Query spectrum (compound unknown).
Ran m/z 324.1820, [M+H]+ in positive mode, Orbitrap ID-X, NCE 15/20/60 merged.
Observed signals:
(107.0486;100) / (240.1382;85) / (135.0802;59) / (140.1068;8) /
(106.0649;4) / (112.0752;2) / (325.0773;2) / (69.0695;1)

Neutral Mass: 323.1746
Fragments: 240.1382 C16H18NO+; 135.0802 C9H11O+; 107.0486 C7H7O+; 106.0649 C7H8N+
Diagnostic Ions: 107.0486 = hydroxybenzyl
Formula: C18H21N5O
Smiles: CCOc1ccc(CNc2ccc(CNc3ncn[nH]3)cc2)cc1
